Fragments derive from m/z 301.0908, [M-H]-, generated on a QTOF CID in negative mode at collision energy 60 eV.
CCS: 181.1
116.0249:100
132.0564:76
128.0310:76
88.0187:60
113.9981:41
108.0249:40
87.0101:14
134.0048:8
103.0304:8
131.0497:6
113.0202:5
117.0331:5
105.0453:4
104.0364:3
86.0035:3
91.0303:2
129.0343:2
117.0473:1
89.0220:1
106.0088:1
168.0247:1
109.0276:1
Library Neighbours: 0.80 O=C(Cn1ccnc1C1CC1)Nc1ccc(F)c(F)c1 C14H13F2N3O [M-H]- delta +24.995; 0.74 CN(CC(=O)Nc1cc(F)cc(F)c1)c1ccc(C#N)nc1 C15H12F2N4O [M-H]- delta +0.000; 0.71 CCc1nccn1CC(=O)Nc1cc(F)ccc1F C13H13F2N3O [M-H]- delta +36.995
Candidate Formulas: C15H12F2N4O (+0.5 ppm), C9H22N2O5S2 (+3.5 ppm), C9H17ClF2N4O3 (+7.8 ppm), C9H15ClN8O2 (-8.5 ppm); 52 CHNOPSFCl formulas within 10 ppm
Formula: C15H12F2N4O
Fragments: 134.0048 C7HFNO-; 132.0564 C7H6N3-; 128.0310 C6H4F2N-; 116.0249 C6H2N3-; 113.0202 C6H3F2-; 108.0249 C6H3FN-; 103.0304 C6H3N2-; 88.0187 C6H2N-
Smiles: CN(CC(=O)Nc1cc(F)cc(F)c1)c1ncccc1C#N
